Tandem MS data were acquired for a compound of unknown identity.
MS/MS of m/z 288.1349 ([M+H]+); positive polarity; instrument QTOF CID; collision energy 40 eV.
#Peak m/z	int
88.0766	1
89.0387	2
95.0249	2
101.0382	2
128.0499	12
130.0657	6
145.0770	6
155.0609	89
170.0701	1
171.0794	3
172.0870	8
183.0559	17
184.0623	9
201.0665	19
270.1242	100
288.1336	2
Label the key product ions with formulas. 270.1242 C15H16N3O2+, 201.0665 C11H9N2O2+, 155.0609 C10H7N2+
What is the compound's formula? C15H17N3O3
Sum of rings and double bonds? 9
Can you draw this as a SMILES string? CC(C)C(=O)NCc1cccc(-n2ccc(C(=O)O)n2)c1
